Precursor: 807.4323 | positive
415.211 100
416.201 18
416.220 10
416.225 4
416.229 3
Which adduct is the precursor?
[2M+Na]+
Empirical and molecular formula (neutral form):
C23H28N4O2
Note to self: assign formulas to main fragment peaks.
415.211 C23H28N4NaO2+
Which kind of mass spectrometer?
Bruker timsTOF Pro 2
CE:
20 eV
Collision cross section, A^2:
276.4
